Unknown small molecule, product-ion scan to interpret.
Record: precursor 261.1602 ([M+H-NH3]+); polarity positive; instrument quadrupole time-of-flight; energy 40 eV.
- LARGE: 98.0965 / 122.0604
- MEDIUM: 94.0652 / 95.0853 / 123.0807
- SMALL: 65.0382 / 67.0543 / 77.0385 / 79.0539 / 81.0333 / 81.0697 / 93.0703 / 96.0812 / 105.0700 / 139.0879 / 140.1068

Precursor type [M+H-NH3]+; M(neutral) = 261.1602 + 16.0193 = 277.1795 Da.
7 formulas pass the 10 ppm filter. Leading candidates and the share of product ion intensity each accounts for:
C8H23N9S -0.9 ppm, 100%
C15H23N3O2 +1.6 ppm, 100%
C12H24FN3O3 -2.5 ppm, 54%
C10H24ClN7 +4.7 ppm, 98%
C8H20FN9O +7.2 ppm, 100%
Peak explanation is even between C15H23N3O2 and C8H23N9S. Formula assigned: C15H23N3O2 (+1.6 ppm, RDBE 6).
Identify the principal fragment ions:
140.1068 C8H14NO+, loss of C7H7NO
123.0807 C8H11O+, loss of C7H10N2O
122.0604 C7H8NO+, loss of C8H13NO
98.0965 C6H12N+, loss of C9H9NO2
95.0853 C7H11+, loss of C8H10N2O2
94.0652 C6H8N+, loss of C9H13NO2
81.0333 C5H5O+, loss of C10H16N2O
79.0539 C6H7+, loss of C9H14N2O2
67.0543 C5H7+, loss of C10H14N2O2
The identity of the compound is Cc1cc(C)c(C(=O)NC2(CC(N)=O)CCCCC2)[nH]1, formula C15H23N3O2.
